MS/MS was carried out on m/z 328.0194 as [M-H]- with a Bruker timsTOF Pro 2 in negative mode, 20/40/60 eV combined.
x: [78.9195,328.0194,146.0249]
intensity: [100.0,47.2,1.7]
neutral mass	329.0263
formula	C13H16BrNO4
precursor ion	C13H15BrNO4-
name	2-[(2-bromo-5-methoxyphenyl)formamido]-3-methylbutanoic acid
smiles	COc1ccc(Br)c(C(=O)NC(C(=O)O)C(C)C)c1
